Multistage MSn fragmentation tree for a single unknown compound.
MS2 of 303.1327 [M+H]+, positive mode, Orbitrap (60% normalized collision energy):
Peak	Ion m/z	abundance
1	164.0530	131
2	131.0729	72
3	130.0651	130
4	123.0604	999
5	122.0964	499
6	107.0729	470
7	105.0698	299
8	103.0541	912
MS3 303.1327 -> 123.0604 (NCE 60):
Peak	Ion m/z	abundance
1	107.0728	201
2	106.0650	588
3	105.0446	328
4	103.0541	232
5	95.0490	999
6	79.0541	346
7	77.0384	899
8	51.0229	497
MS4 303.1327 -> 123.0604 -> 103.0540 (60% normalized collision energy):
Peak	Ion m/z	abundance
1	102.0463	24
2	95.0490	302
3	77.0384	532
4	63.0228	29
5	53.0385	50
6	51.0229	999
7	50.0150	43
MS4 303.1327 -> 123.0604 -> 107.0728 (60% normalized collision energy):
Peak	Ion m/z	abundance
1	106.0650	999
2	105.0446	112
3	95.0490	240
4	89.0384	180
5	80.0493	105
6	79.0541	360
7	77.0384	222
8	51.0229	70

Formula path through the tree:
C17H20FN2S+ -(C9H12N2S)-> C8H8F+ -(FH)-> C8H7+
Elemental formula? C17H19FN2S
Proposed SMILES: Cc1ccc(C)c(NC(=S)NCCc2ccc(F)cc2)c1
